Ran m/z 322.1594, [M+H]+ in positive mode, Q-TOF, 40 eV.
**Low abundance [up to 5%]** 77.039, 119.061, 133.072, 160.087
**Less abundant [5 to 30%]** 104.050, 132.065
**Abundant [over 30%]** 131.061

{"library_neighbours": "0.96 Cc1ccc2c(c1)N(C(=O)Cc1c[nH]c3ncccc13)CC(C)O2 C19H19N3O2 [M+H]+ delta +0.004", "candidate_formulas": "C16H20F5N (+1.7 ppm), C16H23N3O2S (+3.2 ppm), C13H21F2N3O4 (+6.6 ppm); 33 CHNOPSFCl formulas within 10 ppm", "formula": "C16H23N3O2S", "groups": "sulfonamide, benzene ring, imidazole", "smiles": "CN(Cc1nc2ccccc2[nH]1)S(=O)(=O)CCC1CCCC1", "name": "N-[(1H-1,3-benzodiazol-2-yl)methyl]-2-cyclopentyl-N-methylethane-1-sulfonamide"}
